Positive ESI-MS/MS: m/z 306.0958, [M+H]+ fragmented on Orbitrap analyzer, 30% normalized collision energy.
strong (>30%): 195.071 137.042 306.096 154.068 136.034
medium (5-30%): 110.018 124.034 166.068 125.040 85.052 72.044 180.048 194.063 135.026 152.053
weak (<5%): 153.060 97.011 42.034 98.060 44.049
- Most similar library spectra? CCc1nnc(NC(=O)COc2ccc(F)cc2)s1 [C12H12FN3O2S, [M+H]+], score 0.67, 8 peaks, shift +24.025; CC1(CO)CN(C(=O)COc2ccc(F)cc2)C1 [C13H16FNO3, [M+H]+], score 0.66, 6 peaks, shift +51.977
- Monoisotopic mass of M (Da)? 305.0886
- What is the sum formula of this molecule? C16H16FNO2S
- In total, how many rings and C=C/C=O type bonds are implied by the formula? 9
- Write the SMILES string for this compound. C(=O)(COc1ccc(F)cc1)N1CCC(c2ccsc2)C1
